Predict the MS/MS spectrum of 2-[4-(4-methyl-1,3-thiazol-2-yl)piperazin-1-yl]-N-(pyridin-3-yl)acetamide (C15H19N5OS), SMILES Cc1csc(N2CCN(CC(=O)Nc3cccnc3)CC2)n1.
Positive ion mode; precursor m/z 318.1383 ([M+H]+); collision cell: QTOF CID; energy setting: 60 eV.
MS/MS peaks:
(67.041 6)
(73.011 30)
(78.034 6)
(80.050 25)
(82.065 26)
(88.022 14)
(95.060 18)
(100.022 17)
(107.061 18)
(114.026 6)
(114.037 34)
(115.033 35)
(125.017 11)
(127.033 20)
(139.034 14)
(141.049 100)
(143.045 6)
(153.049 9)
(166.045 5)
(167.065 22)
Collision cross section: 177.8
